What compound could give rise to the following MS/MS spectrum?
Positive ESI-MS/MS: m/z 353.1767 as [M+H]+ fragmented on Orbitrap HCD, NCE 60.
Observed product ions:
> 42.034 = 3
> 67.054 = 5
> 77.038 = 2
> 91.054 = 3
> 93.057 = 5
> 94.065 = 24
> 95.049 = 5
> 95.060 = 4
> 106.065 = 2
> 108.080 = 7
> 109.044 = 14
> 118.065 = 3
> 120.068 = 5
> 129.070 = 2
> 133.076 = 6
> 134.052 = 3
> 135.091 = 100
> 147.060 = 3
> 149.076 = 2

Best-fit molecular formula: C20H21FN4O. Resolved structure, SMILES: Cc1ccc(F)cc1C1(c2noc(C3CCc4cnn(C)c4C3)n2)CC1.
